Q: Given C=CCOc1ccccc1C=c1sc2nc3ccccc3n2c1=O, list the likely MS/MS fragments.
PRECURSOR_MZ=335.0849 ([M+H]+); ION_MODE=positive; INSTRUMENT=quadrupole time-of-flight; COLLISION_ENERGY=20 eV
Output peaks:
145.0292 9
157.0653 2
266.0514 100 C15H10N2OS+
294.0466 29 C16H10N2O2S+
335.0860 75 C19H15N2O2S+
